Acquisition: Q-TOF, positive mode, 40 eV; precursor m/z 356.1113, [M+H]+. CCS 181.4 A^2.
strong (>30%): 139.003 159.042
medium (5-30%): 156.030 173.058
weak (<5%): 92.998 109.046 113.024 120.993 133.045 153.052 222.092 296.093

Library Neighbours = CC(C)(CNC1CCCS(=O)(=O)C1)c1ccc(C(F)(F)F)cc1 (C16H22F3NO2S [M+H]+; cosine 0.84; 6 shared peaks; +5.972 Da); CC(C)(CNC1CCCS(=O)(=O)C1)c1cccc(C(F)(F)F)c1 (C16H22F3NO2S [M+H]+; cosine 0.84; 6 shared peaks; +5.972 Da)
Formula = C17H16F3NO4
Groups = carboxylic acid, amide, benzene ring, furan, trifluoromethyl
Name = 5-({2-methyl-2-[4-(trifluoromethyl)phenyl]propyl}carbamoyl)furan-3-carboxylic acid
Smiles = CC(C)(CNC(=O)c1cc(C(=O)O)co1)c1ccc(C(F)(F)F)cc1
